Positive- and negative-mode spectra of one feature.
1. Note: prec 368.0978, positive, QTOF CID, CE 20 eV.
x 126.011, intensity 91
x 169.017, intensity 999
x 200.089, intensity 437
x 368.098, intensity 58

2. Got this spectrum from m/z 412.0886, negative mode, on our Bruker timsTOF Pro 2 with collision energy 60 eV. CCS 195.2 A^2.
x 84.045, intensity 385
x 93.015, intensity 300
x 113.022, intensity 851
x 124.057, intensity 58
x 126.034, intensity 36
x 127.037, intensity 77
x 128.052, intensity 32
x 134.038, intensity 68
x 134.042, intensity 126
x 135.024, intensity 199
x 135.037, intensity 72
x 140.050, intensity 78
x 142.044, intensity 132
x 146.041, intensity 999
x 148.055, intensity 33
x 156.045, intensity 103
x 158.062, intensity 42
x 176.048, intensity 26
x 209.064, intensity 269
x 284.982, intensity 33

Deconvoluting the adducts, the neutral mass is 367.0905 from 368.0978 as [M+H]+, 367.0904 from 412.0886 as [M+HCOO]-.
formula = C17H16ClF2N3O2
fragments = from the [M+H]+ precursor, 200.089 C10H12F2NO+
smiles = O=C(NCc1ccc(Cl)cn1)N1CCOC(c2ccc(F)cc2F)C1
